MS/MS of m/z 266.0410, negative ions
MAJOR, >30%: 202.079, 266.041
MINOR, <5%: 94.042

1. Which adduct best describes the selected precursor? [M-H]-
2. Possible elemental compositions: C11H10FN3O2S (+1.9 ppm), C10H15ClFNO2S (-5.0 ppm), C14H9N3OS (+6.2 ppm); 32 CHNOPSFCl formulas within 10 ppm
3. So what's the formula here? C11H10FN3O2S
4. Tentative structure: O=S(=O)(Nc1ncccn1)c1cc(C)cc(F)c1
5. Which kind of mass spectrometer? Bruker timsTOF Pro 2
6. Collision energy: 20 eV
7. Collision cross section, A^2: 155.5
